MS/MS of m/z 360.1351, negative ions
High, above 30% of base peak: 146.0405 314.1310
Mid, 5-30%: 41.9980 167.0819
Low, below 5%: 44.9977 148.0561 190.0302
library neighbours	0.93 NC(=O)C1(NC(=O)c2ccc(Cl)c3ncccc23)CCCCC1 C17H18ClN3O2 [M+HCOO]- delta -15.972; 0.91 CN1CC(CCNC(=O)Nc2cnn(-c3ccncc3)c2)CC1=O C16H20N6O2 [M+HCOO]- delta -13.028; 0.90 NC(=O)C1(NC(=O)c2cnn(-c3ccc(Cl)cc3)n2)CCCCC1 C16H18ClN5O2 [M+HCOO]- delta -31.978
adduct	[M+HCOO]-
neutral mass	315.1383
candidate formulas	C10H23F2N5S2 (+1.9 ppm), C9H22FN5O4S (-2.4 ppm), C17H18FN3O2 (-4.5 ppm); 19 CHNOPSFCl formulas within 5 ppm
formula	C17H18FN3O2
fragments	314.1310 C17H17FN3O2-; 146.0405 C9H5FN-; 41.9980 CNO-
neutral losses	CH2O2 (formic acid from the adduct) to 314.1310
smiles	NC(=O)C1(NC(=O)c2cnc3ccc(F)cc3c2)CCCCC1
instrument	Orbitrap ID-X
collision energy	stepped or merged NCE 15/20/60
